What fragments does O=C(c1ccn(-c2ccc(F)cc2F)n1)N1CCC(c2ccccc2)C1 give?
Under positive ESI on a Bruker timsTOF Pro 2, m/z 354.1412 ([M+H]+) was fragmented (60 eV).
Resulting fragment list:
1) moz = 113.0207 h = 12 label = C6H3F2+
2) moz = 125.0207 h = 14
3) moz = 132.0253 h = 21
4) moz = 152.0313 h = 88
5) moz = 159.0362 h = 48
6) moz = 178.0347 h = 33 label = C9H4F2N2+
7) moz = 179.0420 h = 24 label = C9H5F2N2+
8) moz = 207.0372 h = 100 label = C10H5F2N2O+
CCS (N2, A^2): 185.7
